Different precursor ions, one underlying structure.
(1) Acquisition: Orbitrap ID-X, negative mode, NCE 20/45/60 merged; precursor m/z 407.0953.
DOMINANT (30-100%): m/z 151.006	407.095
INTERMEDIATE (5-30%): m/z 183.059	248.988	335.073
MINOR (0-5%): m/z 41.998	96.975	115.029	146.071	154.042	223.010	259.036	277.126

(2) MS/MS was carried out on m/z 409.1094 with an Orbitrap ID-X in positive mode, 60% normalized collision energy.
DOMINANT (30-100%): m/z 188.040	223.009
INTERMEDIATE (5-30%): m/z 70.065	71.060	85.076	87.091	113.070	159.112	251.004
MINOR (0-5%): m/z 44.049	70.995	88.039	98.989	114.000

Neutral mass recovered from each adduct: 408.1026 from 407.0953 as [M-H]-, 408.1021 from 409.1094 as [M+H]+.
{"formula": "C18H21ClN4O3S", "fragments": "from the [M-H]- precursor, 335.073 C15H16ClN4OS-; 248.988 C11H6ClN2OS-", "smiles": "CCOC(=O)N1CCN(C(=O)Cc2csc(Nc3cccc(Cl)c3)n2)CC1"}
